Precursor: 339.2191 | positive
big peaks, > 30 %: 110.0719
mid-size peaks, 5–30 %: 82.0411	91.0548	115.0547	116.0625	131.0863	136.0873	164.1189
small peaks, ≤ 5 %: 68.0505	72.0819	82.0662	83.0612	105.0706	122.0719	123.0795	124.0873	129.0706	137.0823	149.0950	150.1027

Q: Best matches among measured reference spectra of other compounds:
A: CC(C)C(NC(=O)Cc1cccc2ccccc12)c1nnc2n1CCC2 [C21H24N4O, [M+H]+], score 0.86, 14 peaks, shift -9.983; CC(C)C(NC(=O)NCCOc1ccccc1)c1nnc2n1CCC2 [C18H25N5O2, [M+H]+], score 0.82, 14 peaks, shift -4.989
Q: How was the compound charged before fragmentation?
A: [M+H]+
Q: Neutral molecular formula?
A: C20H26N4O
Q: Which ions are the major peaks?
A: 131.0863 C10H11+; 110.0719 C5H8N3+; 91.0548 C7H7+
Q: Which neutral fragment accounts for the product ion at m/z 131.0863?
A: C10H16N4O
Q: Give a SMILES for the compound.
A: Cc1ccc(C=CCC(=O)NC(c2nnc3n2CCC3)C(C)C)cc1
Q: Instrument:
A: Bruker timsTOF Pro 2
Q: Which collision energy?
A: 60 eV
Q: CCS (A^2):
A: 190.4
